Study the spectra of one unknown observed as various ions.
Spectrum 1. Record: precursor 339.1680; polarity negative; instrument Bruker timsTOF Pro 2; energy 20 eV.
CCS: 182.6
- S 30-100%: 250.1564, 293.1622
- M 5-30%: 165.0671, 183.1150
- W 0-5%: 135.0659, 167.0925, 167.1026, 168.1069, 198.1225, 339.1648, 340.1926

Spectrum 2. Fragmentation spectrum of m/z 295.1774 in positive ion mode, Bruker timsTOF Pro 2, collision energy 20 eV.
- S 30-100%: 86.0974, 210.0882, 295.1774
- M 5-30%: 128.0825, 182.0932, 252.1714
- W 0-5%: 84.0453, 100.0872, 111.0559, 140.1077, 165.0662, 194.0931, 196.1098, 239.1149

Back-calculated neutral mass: 294.1698 from 339.1680 as [M+HCOO]-, 294.1701 from 295.1774 as [M+H]+.
1. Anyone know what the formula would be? C14H22N4O3
2. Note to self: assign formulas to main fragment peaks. from the [M+H]+ precursor, 252.1714 C13H22N3O2+, 210.0882 C9H12N3O3+, 182.0932 C8H12N3O2+, 128.0825 C5H10N3O+, 86.0974 C5H12N+
3. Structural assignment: n1conc1C(C)CNC(=O)C1CC(=O)N(CC(C)C)C1
4. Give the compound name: 1-(2-methylpropyl)-N-[2-(1,2,4-oxadiazol-3-yl)propyl]-5-oxopyrrolidine-3-carboxamide
